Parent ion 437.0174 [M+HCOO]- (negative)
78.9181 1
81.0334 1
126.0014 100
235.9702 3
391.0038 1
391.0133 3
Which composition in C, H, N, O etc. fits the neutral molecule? C17H17BrN2O2S. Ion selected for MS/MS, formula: C18H18BrN2O4S-. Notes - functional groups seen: amide; benzene ring; thiophene; aryl bromide. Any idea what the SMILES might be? NC(=O)c1csc(C(=O)NC(c2ccc(Br)cc2)C2CCC2)c1. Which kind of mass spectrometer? Bruker timsTOF Pro 2. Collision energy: 40 eV. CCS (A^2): 196.2.
